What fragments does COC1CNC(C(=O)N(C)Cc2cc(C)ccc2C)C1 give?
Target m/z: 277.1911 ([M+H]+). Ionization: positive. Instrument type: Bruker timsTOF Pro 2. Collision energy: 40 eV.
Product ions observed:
# m/z (Th)	Intensity	annotation
68.050	0.04	C4H6N+
91.055	0.11	C7H7+
100.076	0.14	C5H10NO+
103.054	0.03	C8H7+
104.062	0.02	C8H8+
117.071	0.04	C9H9+
119.086	1.00	C9H11+
